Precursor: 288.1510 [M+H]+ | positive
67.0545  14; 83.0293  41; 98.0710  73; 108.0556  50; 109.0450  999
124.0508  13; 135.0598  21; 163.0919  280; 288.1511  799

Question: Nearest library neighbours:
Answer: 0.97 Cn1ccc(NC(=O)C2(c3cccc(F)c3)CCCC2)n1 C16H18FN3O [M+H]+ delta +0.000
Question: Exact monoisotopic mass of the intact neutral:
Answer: 287.1434
Question: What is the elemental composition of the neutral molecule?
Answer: C16H18FN3O
Question: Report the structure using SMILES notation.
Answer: Cn1ccc(NC(=O)C2(c3ccccc3F)CCCC2)n1
Question: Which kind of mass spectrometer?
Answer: Bruker timsTOF Pro 2
Question: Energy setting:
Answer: stepped 20/40/60 eV
Question: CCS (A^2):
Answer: 166.3
